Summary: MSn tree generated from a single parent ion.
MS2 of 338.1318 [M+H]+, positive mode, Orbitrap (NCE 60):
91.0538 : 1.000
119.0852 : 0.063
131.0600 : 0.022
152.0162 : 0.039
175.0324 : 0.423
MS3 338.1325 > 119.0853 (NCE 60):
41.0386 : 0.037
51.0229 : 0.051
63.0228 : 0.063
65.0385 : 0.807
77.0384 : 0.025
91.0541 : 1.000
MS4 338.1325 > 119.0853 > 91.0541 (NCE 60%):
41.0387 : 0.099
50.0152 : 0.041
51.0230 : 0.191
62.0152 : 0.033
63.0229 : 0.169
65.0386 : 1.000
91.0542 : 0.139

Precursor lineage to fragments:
C19H20N3OS+ -(C10H9N3OS)-> C9H11+ -(C2H4)-> C7H7+
Anyone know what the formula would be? C19H19N3OS. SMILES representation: c1ccccc1C(CC)C(=O)NCc1nccnc1-c1cccs1.
